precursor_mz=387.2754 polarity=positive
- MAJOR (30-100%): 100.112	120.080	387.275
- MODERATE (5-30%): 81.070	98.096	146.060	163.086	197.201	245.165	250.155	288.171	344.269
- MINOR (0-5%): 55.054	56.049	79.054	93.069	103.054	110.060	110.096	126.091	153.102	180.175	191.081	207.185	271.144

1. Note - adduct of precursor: [M+H]+
2. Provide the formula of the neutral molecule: C22H34N4O2
3. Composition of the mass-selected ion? C22H35N4O2+
4. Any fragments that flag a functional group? 120.080 = phenylalanine immonium
5. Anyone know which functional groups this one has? amide; tertiary amine; urea; benzene ring; piperidine
6. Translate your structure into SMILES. CC1CCN(C2CCC(NC(=O)C(Cc3ccccc3)NC(N)=O)CC2)CC1
7. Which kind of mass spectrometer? Orbitrap ID-X
8. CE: merged NCE 20/45/60
